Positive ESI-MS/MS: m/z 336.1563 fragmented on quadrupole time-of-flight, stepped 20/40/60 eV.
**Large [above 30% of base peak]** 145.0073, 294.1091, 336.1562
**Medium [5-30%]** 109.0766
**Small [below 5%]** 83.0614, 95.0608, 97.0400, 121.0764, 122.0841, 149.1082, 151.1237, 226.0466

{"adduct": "[M+H]+", "formula": "C14H23F2N3O2S", "smiles": "CC(C)N(CC(F)F)S(=O)(=O)c1cn(C)nc1C1CCCC1"}
